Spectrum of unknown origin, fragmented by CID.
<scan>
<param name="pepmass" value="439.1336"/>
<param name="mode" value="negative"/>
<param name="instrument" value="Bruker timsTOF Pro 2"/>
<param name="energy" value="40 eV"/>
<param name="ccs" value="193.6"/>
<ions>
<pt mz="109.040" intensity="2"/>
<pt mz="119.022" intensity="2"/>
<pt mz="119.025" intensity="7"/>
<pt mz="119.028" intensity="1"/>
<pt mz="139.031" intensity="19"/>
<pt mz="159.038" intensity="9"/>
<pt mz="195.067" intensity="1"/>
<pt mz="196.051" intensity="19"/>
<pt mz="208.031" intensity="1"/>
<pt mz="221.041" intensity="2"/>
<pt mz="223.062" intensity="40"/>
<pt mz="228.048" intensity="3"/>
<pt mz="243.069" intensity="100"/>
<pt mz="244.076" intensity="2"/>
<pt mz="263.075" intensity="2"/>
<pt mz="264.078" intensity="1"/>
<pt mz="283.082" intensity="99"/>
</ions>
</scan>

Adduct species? [M+HCOO]-
Proposed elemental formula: C17H17F3N6O2
Structure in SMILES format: N#CCCCNC(=O)N1CCC(c2nc(-c3ccccn3)no2)(C(F)(F)F)C1
